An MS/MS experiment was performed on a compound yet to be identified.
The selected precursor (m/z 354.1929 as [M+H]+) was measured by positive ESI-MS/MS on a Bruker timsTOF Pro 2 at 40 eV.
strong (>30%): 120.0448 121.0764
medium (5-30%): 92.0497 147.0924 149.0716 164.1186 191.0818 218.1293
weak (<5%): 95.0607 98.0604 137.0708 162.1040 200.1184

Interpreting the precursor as [M+H]+ gives M = 354.1929 - 1.0073, i.e. 353.1856 Da.
Even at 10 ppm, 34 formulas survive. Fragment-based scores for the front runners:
C19H23N5O2 +1.3 ppm, 100%
C16H24FN5O3 -2.0 ppm, 100%
C17H28N3O3P -3.4 ppm, 100%
C14H24ClN9 +3.7 ppm, 100%
C18H28ClN3O2 -3.9 ppm, 100%
Equal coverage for C19H23N5O2 and C14H24ClN9 in the MS/MS; the formula we report is C19H23N5O2 (+1.3 ppm, RDBE 11).
Explained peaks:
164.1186 C9H14N3+, loss of C10H10N2O2
149.0716 C8H9N2O+, loss of C11H15N3O
121.0764 C7H9N2+, loss of C12H15N3O2
120.0448 C7H6NO+, loss of C12H18N4O
92.0497 C6H6N+, loss of C13H18N4O2
Final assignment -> 6-methyl-N-{3-oxo-3-[4-(pyridin-2-yl)piperazin-1-yl]propyl}pyridine-3-carboxamide, C19H23N5O2, Cc1ccc(C(=O)NCCC(=O)N2CCN(c3ccccn3)CC2)cn1
